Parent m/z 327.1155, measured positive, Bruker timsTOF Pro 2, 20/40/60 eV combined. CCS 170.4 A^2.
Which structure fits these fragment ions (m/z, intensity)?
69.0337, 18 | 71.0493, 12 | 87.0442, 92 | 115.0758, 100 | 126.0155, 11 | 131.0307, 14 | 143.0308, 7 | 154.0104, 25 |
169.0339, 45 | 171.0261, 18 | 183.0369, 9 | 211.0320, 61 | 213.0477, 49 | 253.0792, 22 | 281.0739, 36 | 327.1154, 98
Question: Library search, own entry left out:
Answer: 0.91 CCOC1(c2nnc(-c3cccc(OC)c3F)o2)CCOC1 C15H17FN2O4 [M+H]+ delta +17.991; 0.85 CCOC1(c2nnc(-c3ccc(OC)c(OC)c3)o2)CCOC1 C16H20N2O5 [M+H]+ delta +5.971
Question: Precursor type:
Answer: [M+H]+
Question: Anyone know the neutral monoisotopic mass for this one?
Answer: 326.1078
Question: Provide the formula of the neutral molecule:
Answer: C15H16F2N2O4
Question: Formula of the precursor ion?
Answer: C15H17F2N2O4+
Question: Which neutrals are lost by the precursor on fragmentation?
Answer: C2H6O (ethanol) to 281.0739
Question: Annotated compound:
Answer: 2-(2,6-difluoro-3-methoxyphenyl)-5-(3-ethoxyoxolan-3-yl)-1,3,4-oxadiazole
Question: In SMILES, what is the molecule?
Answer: CCOC1(c2nnc(-c3c(F)ccc(OC)c3F)o2)CCOC1
